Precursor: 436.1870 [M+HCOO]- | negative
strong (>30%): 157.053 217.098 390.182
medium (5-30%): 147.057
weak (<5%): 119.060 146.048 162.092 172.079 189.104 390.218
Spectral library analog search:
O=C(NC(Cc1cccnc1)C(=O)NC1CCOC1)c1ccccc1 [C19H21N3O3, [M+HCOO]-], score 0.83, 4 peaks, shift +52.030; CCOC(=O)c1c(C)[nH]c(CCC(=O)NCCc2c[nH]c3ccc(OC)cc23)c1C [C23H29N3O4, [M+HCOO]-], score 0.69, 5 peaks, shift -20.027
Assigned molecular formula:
C23H25N3O3
What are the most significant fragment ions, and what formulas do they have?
390.182 C23H24N3O3-; 217.098 C12H13N2O2-; 157.053 C10H7NO-
Groups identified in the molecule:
amide; methoxy; benzene ring; pyridine
Connectivity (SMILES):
CCCC(=O)Nc1cccc(CNC(=O)c2cc3ccc(OC)cc3nc2C)c1
Instrument:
Bruker timsTOF Pro 2
Collision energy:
20/40/60 eV combined
Collision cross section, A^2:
283.1
